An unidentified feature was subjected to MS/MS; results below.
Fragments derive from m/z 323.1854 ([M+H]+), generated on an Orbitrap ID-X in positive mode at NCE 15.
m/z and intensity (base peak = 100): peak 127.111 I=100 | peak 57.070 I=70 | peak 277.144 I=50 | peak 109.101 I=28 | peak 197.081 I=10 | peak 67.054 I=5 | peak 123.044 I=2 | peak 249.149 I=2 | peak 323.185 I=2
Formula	C18H26O5
Smiles	CCCCCCCC(=O)c1c(O)cc(O)cc1CC(=O)OCC
Name	Cytosporone b
